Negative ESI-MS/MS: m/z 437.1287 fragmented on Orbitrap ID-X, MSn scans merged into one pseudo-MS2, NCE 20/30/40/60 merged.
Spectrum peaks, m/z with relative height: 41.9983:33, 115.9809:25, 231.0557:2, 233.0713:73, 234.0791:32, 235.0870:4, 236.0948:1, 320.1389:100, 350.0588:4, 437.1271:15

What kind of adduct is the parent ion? [M-H]-
Neutral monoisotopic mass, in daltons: 438.1362
Elemental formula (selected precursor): C22H21N4O4S-
Can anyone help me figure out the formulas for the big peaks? 320.1389 C19H18N3O2-; 115.9809 C3H2NO2S-; 41.9983 CNO-
m/z 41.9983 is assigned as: CNO-
Neutral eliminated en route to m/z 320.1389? C3H3NO2S
Do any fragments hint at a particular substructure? 41.9983 = cyanate
What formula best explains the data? C22H22N4O4S
Unsaturation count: 14
Notes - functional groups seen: lactam; imide; tertiary amine; thioether; benzene ring; morpholine
Candidate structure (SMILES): O=C1Nc2ccc(CN3C(=O)CSC3=O)cc2C1=Cc1cc(CN2CCOCC2)c[nH]1
